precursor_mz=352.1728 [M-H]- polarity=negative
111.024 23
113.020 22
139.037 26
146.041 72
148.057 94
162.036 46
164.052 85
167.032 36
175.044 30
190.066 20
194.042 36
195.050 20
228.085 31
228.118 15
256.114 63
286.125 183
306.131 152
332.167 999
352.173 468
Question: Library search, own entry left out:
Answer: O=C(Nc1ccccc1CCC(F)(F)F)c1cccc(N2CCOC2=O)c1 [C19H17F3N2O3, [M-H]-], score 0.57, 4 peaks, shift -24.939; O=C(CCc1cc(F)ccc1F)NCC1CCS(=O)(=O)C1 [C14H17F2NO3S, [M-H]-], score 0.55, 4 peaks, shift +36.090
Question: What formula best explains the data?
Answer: C19H25F2NO3
Question: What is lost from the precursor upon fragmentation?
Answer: FH (hydrogen fluoride) to 332.167; C2H6O (ethanol) to 306.131
Question: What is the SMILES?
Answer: CCOC1CC(NC(=O)CCc2cc(F)ccc2F)C12CCOCC2
Question: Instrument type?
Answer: Bruker timsTOF Pro 2
Question: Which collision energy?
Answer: stepped 20/40/60 eV
Question: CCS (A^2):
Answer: 185.5
